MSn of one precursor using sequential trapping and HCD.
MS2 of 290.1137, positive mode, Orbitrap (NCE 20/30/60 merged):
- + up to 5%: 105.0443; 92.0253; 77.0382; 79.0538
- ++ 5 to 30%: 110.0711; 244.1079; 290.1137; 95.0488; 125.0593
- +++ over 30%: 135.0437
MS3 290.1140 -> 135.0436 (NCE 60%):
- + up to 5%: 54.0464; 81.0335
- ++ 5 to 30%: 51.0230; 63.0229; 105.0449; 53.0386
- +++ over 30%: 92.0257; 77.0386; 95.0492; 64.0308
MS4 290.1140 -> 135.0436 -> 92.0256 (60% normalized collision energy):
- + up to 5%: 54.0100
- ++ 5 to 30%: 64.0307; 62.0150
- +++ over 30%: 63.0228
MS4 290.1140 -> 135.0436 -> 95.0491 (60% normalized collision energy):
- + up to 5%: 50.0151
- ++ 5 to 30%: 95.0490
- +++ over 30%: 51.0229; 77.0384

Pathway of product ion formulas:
C14H16N3O4+ -(C6H9N3O2)-> C8H7O2+ -(C2H3O)-> C6H4O+
C14H16N3O4+ -(C6H9N3O2)-> C8H7O2+ -(C2O)-> C6H7O+
1. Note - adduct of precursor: [M+H]+
2. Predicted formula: C14H15N3O4
3. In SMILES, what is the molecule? COc1ccc(C(=O)NC(Cc2cnc[nH]2)C(=O)O)cc1
4. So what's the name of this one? 3-(1H-imidazol-4-yl)-2-[(4-methoxyphenyl)formamido]propanoic acid
